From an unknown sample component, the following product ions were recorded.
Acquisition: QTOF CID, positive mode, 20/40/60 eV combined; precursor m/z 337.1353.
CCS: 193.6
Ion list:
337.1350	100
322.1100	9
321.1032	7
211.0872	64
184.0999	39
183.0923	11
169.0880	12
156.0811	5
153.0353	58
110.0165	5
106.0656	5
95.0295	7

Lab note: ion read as [M+H]+, so M = 337.1353 - 1.0073 = 336.1280 Da.
formula_candidates=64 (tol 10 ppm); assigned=C20H17FN2O2; error=+1.8 ppm; rdbe=13
Major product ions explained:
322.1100 C19H15FN2O2+, loss of a methyl radical (CH3)
321.1032 C19H14FN2O2+, loss of CH4
184.0999 C12H12N2+, loss of C8H6FO2
169.0880 C12H11N+, loss of C8H7FNO2
153.0353 C8H6FO2+, loss of C12H12N2
110.0165 C6H3FO+, loss of C14H15N2O
106.0656 C7H8N+, loss of C13H10FNO2
95.0295 C6H4F+, loss of C14H14N2O2
Possible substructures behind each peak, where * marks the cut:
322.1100 *Oc1ccc(F)cc1C(=O)Nc1ccc(Cc2ccncc2)cc1
321.1032 *Oc1ccc(F)cc1C(=O)Nc1ccc(Cc2ccncc2)cc1
184.0999 *Nc1ccc(Cc2ccncc2)cc1
169.0880 *c1ccc(Cc2ccncc2)cc1
We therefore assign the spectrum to c1cc(Cc2ccncc2)ccc1NC(=O)c1cc(F)ccc1OC, a compound of formula C20H17FN2O2.
